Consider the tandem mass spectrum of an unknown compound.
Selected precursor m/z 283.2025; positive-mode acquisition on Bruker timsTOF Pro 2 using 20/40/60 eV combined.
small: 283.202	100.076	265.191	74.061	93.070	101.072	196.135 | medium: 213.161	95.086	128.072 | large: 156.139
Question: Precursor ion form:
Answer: [M+H]+
Question: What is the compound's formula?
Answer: C15H26N2O3
Question: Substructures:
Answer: amide
Question: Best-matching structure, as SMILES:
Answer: CCCC(=O)NCC(=O)N1CCOCC2(CCCC2)C1
